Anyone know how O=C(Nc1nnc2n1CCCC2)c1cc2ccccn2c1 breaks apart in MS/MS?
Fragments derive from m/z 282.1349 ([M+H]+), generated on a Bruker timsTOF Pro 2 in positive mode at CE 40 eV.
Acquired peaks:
masses = np.array([89.039, 116.050, 123.030, 144.045, 165.078])
heights = np.array([6, 52, 5, 100, 20])
Collision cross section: 166.9
